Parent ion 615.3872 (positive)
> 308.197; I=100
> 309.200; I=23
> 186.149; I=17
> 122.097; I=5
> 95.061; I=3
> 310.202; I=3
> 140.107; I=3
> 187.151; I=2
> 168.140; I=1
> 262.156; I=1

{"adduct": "[2M+H]+", "formula": "C16H25N3O3", "fragments": "308.197 C16H26N3O3+; 186.149 C10H20NO2+; 122.097 C8H12N+; 95.061 C5H7N2+", "smiles": "C12(CCN(C(=O)Cc3cc(C)[nH]n3)CC1)C(O)CC2OCC", "name": "1-{1-ethoxy-3-hydroxy-7-azaspiro[3.5]nonan-7-yl}-2-(5-methyl-1H-pyrazol-3-yl)ethan-1-one", "instrument": "Bruker timsTOF Pro 2", "collision_energy": "stepped 20/40/60 eV", "ccs": "251.5"}
